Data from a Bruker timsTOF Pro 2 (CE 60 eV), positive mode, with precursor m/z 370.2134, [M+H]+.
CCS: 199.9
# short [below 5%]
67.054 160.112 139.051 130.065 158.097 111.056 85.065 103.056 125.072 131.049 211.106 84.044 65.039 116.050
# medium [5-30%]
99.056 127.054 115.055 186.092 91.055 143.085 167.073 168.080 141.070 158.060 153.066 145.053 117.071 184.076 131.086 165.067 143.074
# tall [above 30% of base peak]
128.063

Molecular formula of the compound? C21H27N3O3
Proposed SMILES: O=C(NC1CCN(C2CCOCC2)C1=O)N1CCC=C(c2ccccc2)C1
Known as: N-[1-(oxan-4-yl)-2-oxopyrrolidin-3-yl]-5-phenyl-1,2,3,6-tetrahydropyridine-1-carboxamide
